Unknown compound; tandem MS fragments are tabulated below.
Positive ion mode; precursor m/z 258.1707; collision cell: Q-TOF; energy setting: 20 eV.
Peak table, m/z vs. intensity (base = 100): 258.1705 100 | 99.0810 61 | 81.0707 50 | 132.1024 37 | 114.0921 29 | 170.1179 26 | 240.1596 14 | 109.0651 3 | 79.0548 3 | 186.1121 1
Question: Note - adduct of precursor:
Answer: [M+H]+
Question: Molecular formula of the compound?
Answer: C13H23NO4
Question: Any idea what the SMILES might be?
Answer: CCC1CCC(C(=O)N2CCOC(C(C)O)C2)O1
Question: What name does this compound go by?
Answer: 1-[4-(5-ethyloxolane-2-carbonyl)morpholin-2-yl]ethan-1-ol
